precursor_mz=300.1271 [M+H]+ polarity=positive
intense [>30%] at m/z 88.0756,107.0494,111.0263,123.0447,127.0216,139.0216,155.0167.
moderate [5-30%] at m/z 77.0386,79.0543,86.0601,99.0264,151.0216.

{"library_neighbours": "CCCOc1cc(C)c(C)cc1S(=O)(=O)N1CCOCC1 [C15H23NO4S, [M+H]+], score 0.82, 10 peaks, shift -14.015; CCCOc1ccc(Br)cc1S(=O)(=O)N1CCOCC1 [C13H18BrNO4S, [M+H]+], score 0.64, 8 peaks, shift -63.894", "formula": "C14H21NO4S", "fragments": "155.0167 C7H7O2S+; 151.0216 C8H7OS+; 139.0216 C7H7OS+; 127.0216 C6H7OS+; 111.0263 C6H7S+; 107.0494 C7H7O+; 88.0756 C4H10NO+; 77.0386 C6H5+", "smiles": "CCCOc1ccc(C)cc1S(=O)(=O)N1CCOCC1", "instrument": "Bruker timsTOF Pro 2", "collision_energy": "40 eV", "ccs": "161.7"}
